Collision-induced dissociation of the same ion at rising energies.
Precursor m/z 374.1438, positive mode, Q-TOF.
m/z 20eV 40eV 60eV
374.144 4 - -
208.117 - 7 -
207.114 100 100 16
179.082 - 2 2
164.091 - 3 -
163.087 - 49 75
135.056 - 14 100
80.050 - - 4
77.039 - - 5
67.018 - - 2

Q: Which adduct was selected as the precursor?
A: [M+H]+
Q: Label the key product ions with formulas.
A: 135.056 C7H7N2O+
Q: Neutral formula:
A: C15H18F3N5O3
Q: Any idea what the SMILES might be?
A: CCn1nc(C(=O)NCc2nc(C(F)(F)F)no2)c2c1C(C)OC(C)C2
